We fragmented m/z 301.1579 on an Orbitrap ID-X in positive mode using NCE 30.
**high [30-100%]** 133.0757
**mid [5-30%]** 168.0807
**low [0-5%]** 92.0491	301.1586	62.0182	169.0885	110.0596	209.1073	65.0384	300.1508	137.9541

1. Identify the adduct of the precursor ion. [M]+
2. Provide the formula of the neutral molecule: C20H19N3
3. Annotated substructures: aniline nitrogen; benzene ring
4. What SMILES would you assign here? c1(C(C)=NN(c2ccccc2)c2ccccc2)ccc(N)cc1
5. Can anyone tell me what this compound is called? 4-[(1E)-1-(diphenylhydrazinylidene)ethyl]aniline
